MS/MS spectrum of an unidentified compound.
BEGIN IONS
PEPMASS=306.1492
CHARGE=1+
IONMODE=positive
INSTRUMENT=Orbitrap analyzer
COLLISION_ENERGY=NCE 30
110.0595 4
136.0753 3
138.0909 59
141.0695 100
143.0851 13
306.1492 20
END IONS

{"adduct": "[M+H]+", "neutral_mass": "305.1416", "precursor_ion": "C20H20NO2+", "fragments": "143.0851 C11H11+, 141.0695 C11H9+, 138.0909 C8H12NO+, 136.0753 C8H10NO+, 110.0595 C6H8NO+", "formula": "C20H19NO2", "rdbe": "12", "groups": "amide; benzene ring", "smiles": "CCOc1ccc(NC(=O)Cc2cccc3ccccc23)cc1"}
